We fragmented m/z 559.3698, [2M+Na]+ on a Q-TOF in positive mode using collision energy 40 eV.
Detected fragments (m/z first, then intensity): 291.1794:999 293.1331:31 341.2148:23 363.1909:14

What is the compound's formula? C13H24N4O2
What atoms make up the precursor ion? C26H48N8NaO4+
Formula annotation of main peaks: 291.1794 C13H24N4NaO2+
